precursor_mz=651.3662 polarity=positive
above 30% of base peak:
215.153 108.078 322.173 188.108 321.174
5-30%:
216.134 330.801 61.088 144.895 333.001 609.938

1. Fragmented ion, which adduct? [2M+H]+
2. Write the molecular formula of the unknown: C19H23N3O2
3. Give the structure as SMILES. C(c1ccn(CC)c1)N(C)C(=O)CC1CC(=O)Nc2ccccc21
4. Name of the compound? N-[(1-ethyl-1H-pyrrol-3-yl)methyl]-N-methyl-2-(2-oxo-1,2,3,4-tetrahydroquinolin-4-yl)acetamide
5. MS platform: Bruker timsTOF Pro 2
6. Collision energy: 60 eV
7. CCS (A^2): 243.1
